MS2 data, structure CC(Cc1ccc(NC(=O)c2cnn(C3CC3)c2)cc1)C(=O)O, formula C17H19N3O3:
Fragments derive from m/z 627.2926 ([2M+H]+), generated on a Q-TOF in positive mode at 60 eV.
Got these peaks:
109.077:8[C6H9N2+] 135.056:100[C7H7N2O+] 223.112:7 230.081:4 240.114:93[C14H14N3O+] 268.147:23[C16H18N3O+]
Ion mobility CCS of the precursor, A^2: 259.2
